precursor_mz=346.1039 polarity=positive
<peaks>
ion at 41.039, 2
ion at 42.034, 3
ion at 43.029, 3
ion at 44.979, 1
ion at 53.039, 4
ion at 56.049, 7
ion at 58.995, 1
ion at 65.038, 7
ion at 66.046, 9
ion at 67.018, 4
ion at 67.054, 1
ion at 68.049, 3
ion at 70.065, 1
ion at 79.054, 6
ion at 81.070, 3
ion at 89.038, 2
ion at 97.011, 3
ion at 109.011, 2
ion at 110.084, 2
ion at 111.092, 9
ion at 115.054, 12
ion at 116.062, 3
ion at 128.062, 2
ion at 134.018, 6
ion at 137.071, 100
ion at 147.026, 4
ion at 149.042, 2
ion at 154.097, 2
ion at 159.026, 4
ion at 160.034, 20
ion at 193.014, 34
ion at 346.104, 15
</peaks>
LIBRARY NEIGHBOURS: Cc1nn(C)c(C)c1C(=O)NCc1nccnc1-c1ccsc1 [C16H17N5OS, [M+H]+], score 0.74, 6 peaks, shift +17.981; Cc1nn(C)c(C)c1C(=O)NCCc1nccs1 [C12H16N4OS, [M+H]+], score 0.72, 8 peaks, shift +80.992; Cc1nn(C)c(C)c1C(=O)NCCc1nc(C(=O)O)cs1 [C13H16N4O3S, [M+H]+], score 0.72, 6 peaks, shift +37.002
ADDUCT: [M+H]+
CANDIDATE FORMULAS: C17H19N3OS2 (-1.0 ppm), C10H21Cl2N5O4 (-1.3 ppm), C8H16F5N3O6 (+2.0 ppm), C11H16ClF4N5O (-3.8 ppm), C14H20FN3O2S2 (-4.3 ppm); 37 CHNOPSFCl formulas within 5 ppm
FORMULA: C17H19N3OS2
PRECURSOR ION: C17H20N3OS2+
FRAGMENTS: 193.014 C10H9S2+; 137.071 C7H9N2O+; 111.092 C6H11N2+
GROUPS: amide, thiophene, pyrazole
SMILES: Cc1nn(C)c(C)c1C(=O)NCCc1ccc(-c2cccs2)s1
NAME: N-(2-{[2,2'-bithiophene]-5-yl}ethyl)-1,3,5-trimethyl-1H-pyrazole-4-carboxamide
INSTRUMENT: Orbitrap ID-X, MSn scans merged into one pseudo-MS2
COLLISION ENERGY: merged NCE 20/30/40/60
